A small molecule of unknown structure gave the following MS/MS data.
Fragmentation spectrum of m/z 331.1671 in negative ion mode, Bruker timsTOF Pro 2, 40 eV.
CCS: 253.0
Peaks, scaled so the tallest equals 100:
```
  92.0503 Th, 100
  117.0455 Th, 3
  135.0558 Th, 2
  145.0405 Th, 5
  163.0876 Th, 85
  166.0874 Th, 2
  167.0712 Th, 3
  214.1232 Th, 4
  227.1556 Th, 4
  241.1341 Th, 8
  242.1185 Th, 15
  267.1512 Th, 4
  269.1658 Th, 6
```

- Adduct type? [M-H]-
- What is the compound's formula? C18H24N2O4
- Which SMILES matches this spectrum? CCNC(=O)c1ccccc1NC(=O)CC1(C(=O)O)CCCCC1
